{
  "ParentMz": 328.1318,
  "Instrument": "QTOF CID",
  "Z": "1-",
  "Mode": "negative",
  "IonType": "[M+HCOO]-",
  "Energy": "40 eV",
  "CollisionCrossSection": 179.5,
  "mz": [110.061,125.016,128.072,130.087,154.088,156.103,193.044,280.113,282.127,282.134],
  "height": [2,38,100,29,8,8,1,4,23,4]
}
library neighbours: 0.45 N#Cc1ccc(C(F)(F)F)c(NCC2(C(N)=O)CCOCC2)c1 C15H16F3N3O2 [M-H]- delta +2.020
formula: C15H22ClNO2
rdbe: 5
smiles: CC(CC(=O)NC(C)(C)CO)Cc1ccc(Cl)cc1
